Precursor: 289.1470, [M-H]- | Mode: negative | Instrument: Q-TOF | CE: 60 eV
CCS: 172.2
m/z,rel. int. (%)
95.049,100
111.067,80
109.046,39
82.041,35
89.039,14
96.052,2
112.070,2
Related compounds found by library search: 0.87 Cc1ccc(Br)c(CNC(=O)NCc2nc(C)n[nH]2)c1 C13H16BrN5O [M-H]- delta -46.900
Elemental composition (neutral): C15H19FN4O
Fragment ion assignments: 111.067 C4H7N4-, 109.046 C7H6F-, 95.049 C6H7O-
What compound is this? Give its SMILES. Cc1nc(CNC(=O)CC(C)Cc2cccc(F)c2)n[nH]1
